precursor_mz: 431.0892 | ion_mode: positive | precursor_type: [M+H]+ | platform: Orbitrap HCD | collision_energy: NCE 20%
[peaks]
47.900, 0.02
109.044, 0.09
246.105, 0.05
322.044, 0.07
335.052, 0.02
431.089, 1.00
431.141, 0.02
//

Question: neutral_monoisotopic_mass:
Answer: 430.0821
Question: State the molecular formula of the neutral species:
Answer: C21H19FN2O3S2
Question: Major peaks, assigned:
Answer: 322.044 C14H14N2O3S2+; 109.044 C7H6F+
Question: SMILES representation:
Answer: COc1ccc(-n2c(SCc3ccccc3F)nc3c(c2=O)SCC3)cc1OC
